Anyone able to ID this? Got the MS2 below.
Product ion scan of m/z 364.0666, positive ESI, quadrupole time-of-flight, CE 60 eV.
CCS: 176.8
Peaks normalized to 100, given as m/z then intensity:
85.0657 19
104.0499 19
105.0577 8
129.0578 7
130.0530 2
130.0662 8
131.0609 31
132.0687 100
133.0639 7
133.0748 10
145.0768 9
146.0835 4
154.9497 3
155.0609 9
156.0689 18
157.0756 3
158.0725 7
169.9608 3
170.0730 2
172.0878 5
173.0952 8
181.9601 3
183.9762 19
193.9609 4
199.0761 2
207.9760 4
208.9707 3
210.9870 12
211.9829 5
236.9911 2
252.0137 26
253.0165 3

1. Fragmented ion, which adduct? [M+H]+
2. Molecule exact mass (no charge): 363.0582
3. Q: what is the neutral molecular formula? C16H18BrN3O2
4. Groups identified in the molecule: amide; benzene ring; pyrazole; aryl bromide
5. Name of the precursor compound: N-[1-(3-bromophenyl)-3-methyl-1H-pyrazol-5-yl]-2-methyloxolane-2-carboxamide
6. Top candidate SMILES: Cc1cc(NC(=O)C2(C)CCCO2)n(-c2cccc(Br)c2)n1
